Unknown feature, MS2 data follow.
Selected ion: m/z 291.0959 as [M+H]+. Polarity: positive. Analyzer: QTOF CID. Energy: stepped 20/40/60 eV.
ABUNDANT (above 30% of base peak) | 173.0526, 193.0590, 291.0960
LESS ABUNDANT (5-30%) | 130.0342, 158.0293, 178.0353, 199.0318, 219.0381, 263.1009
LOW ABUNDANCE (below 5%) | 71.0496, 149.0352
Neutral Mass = 290.0878
Precursor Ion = C12H14F3N2O3+
Fragments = 263.1009 C11H14F3N2O2+, 219.0381 C8H6F3N2O2+, 199.0318 C8H5F2N2O2+, 193.0590 C7H8F3N2O+, 173.0526 C7H7F2N2O+
Neutral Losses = CO (carbon monoxide) to 263.1009
Formula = C12H13F3N2O3
Rdbe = 6
Groups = amide; methoxy; pyridine; trifluoromethyl
Smiles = COc1cc(C(F)(F)F)ncc1NC(=O)C1CCCO1
